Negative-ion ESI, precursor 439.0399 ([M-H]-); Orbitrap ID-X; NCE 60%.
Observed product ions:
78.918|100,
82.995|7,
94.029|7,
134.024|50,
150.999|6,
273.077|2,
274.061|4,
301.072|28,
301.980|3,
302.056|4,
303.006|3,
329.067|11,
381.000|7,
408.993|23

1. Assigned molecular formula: C20H17BrN4O3
2. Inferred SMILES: COc1ccc(Nc2c(-c3ccccc3O)nc3cnc(Br)cn23)cc1OC
